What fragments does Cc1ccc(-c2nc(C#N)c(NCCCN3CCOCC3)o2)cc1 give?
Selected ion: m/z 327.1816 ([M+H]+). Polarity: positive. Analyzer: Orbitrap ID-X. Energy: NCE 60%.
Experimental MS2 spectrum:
strong (>30%): 171.113 100.075 155.060
medium (5-30%): 128.107 126.091 157.076 102.091 183.055
